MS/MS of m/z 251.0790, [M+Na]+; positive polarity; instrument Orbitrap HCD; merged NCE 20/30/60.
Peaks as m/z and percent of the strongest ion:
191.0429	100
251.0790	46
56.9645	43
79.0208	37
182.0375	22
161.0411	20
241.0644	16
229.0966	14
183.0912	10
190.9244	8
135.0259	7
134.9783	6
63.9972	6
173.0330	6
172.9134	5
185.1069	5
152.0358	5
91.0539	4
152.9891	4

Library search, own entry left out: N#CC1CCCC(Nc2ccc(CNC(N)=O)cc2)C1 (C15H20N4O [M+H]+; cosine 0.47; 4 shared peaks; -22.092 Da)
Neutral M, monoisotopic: 228.0899
What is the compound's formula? C13H12N2O2
Resolved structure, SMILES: O=C(O)c1nn(-c2ccccc2)c2c1CCC2
